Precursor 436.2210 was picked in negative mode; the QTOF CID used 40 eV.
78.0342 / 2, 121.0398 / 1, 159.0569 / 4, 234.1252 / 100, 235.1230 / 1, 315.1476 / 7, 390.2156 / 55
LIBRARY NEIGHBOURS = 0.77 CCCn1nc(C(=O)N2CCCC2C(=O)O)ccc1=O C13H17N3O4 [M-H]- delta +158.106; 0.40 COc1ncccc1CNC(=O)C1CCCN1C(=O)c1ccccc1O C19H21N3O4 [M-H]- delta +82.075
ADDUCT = [M+HCOO]-
NEUTRAL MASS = 391.2220
CANDIDATE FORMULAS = C19H29N5O4 (+2.2 ppm), C16H33N5O4S (-6.5 ppm), C18H34ClF4NO (-9.5 ppm); 42 CHNOPSFCl formulas within 10 ppm
FORMULA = C19H29N5O4
RDBE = 8
GROUPS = amide, tertiary amine, pyridine, morpholine
SMILES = CN1CCOC(CNC(=O)c2cncc(C(=O)NCC3CN(C)CCO3)c2)C1
